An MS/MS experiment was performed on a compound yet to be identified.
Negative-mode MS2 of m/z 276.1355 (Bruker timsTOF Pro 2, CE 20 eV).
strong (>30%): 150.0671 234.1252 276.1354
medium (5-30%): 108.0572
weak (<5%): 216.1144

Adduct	[M-H]-
Formula	C14H19N3O3
Smiles	CC(=O)Nc1cccnc1NC(=O)C1CCCOCC1
